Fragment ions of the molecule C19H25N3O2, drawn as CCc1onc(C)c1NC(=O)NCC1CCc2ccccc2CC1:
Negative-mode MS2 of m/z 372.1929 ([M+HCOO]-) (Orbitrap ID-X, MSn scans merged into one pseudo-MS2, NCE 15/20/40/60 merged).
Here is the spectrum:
41.9984 46% [CNO-], 44.9978 43%, 54.0348 2% [C3H4N-], 72.0453 3% [C3H6NO-], 84.0454 10% [C4H6NO-], 97.0044 3%, 125.0720 5% [C6H9N2O-], 256.1217 23% [C15H16N2O2-], 285.1607 100% [C17H21N2O2-], 297.1481 4%, 317.1505 2%, 326.1872 61% [C19H24N3O2-], 372.1926 3%
